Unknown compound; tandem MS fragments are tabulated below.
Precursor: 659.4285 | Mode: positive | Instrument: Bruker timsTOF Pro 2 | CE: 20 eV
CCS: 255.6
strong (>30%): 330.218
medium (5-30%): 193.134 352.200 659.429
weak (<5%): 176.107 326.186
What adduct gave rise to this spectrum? [2M+H]+. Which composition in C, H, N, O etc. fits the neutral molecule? C19H27N3O2. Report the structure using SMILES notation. c1(NC(=O)C(C)C)cccc(CNC(=O)NCC2CC=CCC2)c1.
